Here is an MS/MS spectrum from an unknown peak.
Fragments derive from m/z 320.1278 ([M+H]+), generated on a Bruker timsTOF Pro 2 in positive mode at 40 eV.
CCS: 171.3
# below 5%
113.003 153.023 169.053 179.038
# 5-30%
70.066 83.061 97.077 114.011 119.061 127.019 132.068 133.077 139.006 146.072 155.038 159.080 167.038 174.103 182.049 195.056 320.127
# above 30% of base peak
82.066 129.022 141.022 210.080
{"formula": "C15H18ClN5O", "smiles": "CN1CCN(c2ccncc2Cl)CC1c1nc(C2CC2)no1", "name": "4-(3-chloropyridin-4-yl)-2-(3-cyclopropyl-1,2,4-oxadiazol-5-yl)-1-methylpiperazine"}
